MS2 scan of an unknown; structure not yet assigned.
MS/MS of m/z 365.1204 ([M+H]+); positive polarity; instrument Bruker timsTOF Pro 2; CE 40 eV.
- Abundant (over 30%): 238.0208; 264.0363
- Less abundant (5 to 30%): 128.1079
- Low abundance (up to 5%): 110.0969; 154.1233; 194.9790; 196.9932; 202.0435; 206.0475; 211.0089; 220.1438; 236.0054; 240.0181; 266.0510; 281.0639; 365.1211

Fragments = 264.0363 C12H11ClN3S+, 238.0208 C10H9ClN3S+, 194.9790 C8H4ClN2S+, 128.1079 C7H14NO+
Formula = C17H21ClN4OS
Rdbe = 9
Groups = alcohol; tertiary amine; piperazine; thiophene; aryl chloride
Name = rac-(1R,2R)-2-{4-[6-(5-chlorothiophen-2-yl)pyridazin-3-yl]piperazin-1-yl}cyclopentan-1-ol
Smiles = OC1CCCC1N1CCN(c2ccc(-c3ccc(Cl)s3)nn2)CC1
